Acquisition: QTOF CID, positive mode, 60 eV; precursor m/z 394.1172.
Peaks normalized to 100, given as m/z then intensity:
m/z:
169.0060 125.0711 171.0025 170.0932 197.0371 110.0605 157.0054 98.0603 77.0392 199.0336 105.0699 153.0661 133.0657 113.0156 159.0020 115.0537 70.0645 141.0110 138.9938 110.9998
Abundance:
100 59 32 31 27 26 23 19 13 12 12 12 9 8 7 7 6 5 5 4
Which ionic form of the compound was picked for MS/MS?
[M+H]+
Give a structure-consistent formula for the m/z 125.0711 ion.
C6H9N2O+
What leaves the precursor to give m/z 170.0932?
C11H9ClO3
Diagnostic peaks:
77.0392 = phenyl
Molecular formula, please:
C18H20ClN3O5
Sum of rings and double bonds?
10
Groups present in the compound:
amide, imide, urea, benzene ring, piperidine, aryl chloride
Compound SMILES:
O1CCCOc2cc(CC(=O)N3CCC4(CC3)NC(=O)NC4=O)cc(Cl)c21
